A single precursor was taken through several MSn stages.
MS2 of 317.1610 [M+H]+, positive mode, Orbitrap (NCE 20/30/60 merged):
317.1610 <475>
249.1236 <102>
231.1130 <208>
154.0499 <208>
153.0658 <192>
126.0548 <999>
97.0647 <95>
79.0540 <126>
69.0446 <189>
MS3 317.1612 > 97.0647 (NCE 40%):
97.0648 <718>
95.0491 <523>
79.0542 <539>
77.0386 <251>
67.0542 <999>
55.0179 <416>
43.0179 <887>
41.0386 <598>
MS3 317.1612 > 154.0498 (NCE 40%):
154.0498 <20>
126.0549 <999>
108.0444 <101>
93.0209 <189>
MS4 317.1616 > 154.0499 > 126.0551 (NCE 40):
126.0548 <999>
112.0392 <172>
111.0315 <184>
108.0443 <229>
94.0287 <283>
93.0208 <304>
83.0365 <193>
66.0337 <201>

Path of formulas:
C16H21N4O3+ -(C10H12N4O2)-> C6H9O+
FORMULA	C16H20N4O3
SMILES	C1C(Cn2ccnc2)CC(O)C1NC(=O)c1cccc(OC)n1
